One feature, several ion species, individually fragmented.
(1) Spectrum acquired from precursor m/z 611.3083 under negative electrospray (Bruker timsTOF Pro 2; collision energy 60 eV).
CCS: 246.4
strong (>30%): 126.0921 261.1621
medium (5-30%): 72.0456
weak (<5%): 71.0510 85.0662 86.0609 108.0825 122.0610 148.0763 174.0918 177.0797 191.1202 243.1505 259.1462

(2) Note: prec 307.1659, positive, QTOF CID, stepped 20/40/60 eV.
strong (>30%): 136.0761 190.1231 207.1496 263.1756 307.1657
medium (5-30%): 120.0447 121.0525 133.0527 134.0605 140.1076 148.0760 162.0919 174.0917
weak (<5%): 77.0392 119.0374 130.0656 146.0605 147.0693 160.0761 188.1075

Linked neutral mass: 306.1578 from 611.3083 as [2M-H]-; 306.1586 from 307.1659 as [M+H]+
{"formula": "C16H22N2O4", "fragments": "from the [M+H]+ precursor, 263.1756 C15H23N2O2+; 207.1496 C12H19N2O+; 190.1231 C12H16NO+; 136.0761 C8H10NO+; 121.0525 C7H7NO+", "smiles": "COc1ccccc1N1CCC(NC(=O)C(C)C(=O)O)CC1"}
